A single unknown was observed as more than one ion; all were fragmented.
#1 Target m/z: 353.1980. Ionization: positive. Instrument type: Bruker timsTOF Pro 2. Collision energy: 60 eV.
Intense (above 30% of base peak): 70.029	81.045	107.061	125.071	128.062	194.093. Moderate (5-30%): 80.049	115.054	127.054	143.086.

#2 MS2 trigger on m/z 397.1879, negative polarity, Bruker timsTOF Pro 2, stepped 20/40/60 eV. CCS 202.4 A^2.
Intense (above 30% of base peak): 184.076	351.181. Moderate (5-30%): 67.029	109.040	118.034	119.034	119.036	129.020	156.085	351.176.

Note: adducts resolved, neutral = 352.1907 from 353.1980 as [M+H]+, 352.1897 from 397.1879 as [M+HCOO]-.
Question: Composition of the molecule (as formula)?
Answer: C20H24N4O2
Question: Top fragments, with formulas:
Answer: from the [M+HCOO]- precursor, 351.181 C20H23N4O2-; 184.076 C12H10NO-; 109.040 C5H5N2O-; 67.029 C3H3N2-
Question: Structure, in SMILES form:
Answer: O=C(NC1C2CCc3ccccc3C21)N1CCOC(Cn2cccn2)C1
